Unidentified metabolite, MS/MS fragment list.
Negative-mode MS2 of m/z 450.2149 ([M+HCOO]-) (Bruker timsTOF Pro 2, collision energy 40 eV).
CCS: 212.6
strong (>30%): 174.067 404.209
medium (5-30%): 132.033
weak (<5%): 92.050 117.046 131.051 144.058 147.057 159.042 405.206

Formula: C23H27N5O2
Smiles: Cn1cc(-n2cc(C(=O)NCC3CCCCN3Cc3ccccc3)ccc2=O)cn1
